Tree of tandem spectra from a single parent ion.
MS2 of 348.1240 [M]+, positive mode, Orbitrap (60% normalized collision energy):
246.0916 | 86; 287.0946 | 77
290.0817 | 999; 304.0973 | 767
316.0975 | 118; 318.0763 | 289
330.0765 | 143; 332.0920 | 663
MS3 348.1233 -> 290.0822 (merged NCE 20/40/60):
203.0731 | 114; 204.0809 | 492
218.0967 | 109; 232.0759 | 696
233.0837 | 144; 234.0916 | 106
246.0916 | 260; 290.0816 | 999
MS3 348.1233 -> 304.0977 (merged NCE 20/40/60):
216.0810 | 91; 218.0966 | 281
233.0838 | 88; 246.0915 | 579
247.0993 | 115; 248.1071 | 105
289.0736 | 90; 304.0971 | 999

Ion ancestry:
C21H18NO4+ -(C3H6O)-> C18H12NO3+
C21H18NO4+ -(C2H4O)-> C19H14NO3+
{"formula": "C21H18NO4+", "class": "Benzophenanthridine alkaloids / Quaternary benzophenanthridine alkaloids", "name": "chelerythrine", "smiles": "COc1ccc2c(c[n+](C)c3c4cc5c(cc4ccc23)OCO5)c1OC"}
